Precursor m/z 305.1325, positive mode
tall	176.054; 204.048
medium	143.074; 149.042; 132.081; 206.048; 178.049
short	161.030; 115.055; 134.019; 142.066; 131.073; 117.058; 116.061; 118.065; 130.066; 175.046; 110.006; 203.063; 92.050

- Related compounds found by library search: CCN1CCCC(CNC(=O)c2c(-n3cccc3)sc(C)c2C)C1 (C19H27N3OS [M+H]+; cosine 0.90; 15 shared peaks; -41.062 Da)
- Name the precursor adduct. [M+H]+
- Formula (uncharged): C16H20N2O2S
- Which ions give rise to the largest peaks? 204.048 C11H10NOS+, 176.054 C10H10NS+, 161.030 C9H7NS+
- What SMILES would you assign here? Cc1sc(-n2cccc2)c(C(=O)NCC2CCOC2)c1C
- What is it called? 4,5-dimethyl-N-[(oxolan-3-yl)methyl]-2-(1H-pyrrol-1-yl)thiophene-3-carboxamide
- Instrument: Bruker timsTOF Pro 2
- Which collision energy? 40 eV
- CCS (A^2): 168.6
